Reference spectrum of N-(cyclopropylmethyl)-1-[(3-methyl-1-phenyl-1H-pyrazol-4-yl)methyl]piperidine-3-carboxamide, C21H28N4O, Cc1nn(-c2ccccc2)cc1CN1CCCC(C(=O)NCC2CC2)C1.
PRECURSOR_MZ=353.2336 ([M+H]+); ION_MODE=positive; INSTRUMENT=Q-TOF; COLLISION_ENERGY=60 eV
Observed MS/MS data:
77.039:275[C6H5+] 103.055:413 104.052:109 118.065:64[C8H8N+] 119.062:58[C7H7N2+] 130.066:590 143.060:48[C9H7N2+] 144.081:76 155.061:50[C10H7N2+] 156.068:130[C10H8N2+] 171.092:999[C11H11N2+]
